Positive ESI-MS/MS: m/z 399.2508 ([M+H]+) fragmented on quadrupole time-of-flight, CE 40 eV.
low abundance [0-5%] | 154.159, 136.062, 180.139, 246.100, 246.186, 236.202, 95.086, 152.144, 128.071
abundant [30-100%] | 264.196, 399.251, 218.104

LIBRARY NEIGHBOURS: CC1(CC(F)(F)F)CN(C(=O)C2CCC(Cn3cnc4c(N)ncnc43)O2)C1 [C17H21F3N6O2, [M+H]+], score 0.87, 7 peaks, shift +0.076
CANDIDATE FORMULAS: C21H30N6O2 (+1.3 ppm), C20H35ClN4O2 (-3.3 ppm), C23H39ClOS (+6.3 ppm), C16H28F2N10 (-7.8 ppm); 52 CHNOPSFCl formulas within 10 ppm
FORMULA: C21H30N6O2
PRECURSOR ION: C21H31N6O2+
FRAGMENTS: 264.196 C16H26NO2+; 218.104 C10H12N5O+; 154.159 C10H20N+
DIAGNOSTIC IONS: 136.062 = protonated adenine
SMILES: C1CCCC2(C1)CCCN(C(=O)C1CCC(Cn3cnc4c(N)ncnc43)O1)C2
